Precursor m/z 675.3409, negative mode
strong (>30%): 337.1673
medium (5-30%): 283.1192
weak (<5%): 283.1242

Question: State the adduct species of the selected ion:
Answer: [2M-H]-
Question: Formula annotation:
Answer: C19H22N4O2
Question: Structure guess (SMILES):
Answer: C(=O)(c1ccc2[nH]cnc2c1)N1CCN(C(=O)C2CC=CCC2)CC1
Question: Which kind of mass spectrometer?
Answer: Bruker timsTOF Pro 2
Question: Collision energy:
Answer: 60 eV
Question: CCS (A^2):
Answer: 256.4
